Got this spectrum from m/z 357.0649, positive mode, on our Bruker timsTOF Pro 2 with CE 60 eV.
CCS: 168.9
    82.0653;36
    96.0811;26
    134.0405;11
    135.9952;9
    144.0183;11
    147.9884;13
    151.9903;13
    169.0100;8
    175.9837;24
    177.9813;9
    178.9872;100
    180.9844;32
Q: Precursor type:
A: [M+H]+
Q: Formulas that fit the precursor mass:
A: C13H16ClF3N2O2S (+0.9 ppm), C18H19Cl2FS (+2.2 ppm), C11H16O13 (-4.1 ppm), C17H16ClF2O2P (+8.9 ppm); 143 CHNOPSFCl formulas within 10 ppm
Q: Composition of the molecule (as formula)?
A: C13H16ClF3N2O2S
Q: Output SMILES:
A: c1ccc(Cl)c(S(=O)(=O)N2CCC(N)CC2C)c1C(F)(F)F
Q: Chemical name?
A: 1-[2-chloro-6-(trifluoromethyl)benzenesulfonyl]-2-methylpiperidin-4-amine
